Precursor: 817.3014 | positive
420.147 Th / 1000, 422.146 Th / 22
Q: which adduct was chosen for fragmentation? [2M+Na]+
Which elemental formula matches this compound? C19H27NO6S
MS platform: Bruker timsTOF Pro 2
Energy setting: 20 eV
Collision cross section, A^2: 277.9
